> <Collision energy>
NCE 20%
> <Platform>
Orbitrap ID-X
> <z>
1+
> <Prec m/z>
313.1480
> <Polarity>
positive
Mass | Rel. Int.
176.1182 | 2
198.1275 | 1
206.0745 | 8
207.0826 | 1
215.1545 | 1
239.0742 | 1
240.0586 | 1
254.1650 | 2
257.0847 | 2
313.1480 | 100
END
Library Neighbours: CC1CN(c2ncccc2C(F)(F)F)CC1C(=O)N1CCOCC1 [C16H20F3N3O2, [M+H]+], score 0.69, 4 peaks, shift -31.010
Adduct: [M+H]+
Neutral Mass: 312.1409
Candidate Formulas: C17H20N4S (-0.5 ppm), C11H19F3N4O3 (-0.6 ppm), C9H24N6O2S2 (+1.6 ppm), C12H23F2N2O3P (-2.3 ppm), C14H21FN4OS (-4.1 ppm); 16 CHNOPSFCl formulas within 5 ppm
Formula: C17H20N4S
Name: {4-[(3-methylphenyl)imino]-2-thioxo-1,3-diazaspiro[4.5]dec-1-yl}acetonitrile
Smiles: Cc1cccc(NC2=NC(=S)N(CC#N)C23CCCCC3)c1
